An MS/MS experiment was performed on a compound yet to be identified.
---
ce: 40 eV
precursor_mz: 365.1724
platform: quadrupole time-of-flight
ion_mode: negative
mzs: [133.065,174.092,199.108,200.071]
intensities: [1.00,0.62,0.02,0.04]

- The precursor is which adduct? [M+HCOO]-
- Molecular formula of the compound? C17H24N2O4
- Identify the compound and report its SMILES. COCCC(CO)NC(=O)NC(C)c1oc2ccccc2c1C
